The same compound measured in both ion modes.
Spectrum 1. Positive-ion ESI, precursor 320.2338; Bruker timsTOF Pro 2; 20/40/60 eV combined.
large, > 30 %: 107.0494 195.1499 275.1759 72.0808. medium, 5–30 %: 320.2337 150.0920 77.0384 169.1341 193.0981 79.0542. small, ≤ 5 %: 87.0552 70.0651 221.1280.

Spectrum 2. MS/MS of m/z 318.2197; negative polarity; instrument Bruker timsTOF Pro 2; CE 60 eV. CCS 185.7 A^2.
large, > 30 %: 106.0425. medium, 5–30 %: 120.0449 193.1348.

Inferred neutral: 319.2265 from 320.2338 as [M+H]+, 319.2270 from 318.2197 as [M-H]-
Formula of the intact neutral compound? C18H29N3O2
Fragmentation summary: from the [M-H]- precursor, 193.1348 C11H17N2O-, 120.0449 C7H6NO-
Q: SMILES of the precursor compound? CN(C)CCN(Cc1cccc(O)c1)C(=O)NCC1CCCC1
Proposed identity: 3-(cyclopentylmethyl)-1-[2-(dimethylamino)ethyl]-1-[(3-hydroxyphenyl)methyl]urea
